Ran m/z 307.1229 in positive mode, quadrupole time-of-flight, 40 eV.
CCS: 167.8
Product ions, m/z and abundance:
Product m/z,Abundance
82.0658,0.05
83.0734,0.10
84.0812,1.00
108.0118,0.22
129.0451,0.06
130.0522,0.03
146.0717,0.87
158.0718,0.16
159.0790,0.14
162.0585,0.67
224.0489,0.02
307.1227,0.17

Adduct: [M+H]+
Formula: C14H18N4O2S
Diagnostic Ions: 84.0812 = tetrahydropyridinium (piperidine type)
Smiles: c1(NC2CCCN(S(C)(=O)=O)C2)ncnc2ccccc12
